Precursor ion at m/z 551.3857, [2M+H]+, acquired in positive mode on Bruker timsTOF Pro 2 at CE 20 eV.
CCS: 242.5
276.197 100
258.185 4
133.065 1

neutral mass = 275.1885
formula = C17H25NO2
fragments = 276.197 C17H26NO2+; 258.185 C17H24NO+
name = 1-(2,6-dimethylbenzoyl)-4-propylpiperidin-4-ol
smiles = CCCC1(O)CCN(C(=O)c2c(C)cccc2C)CC1
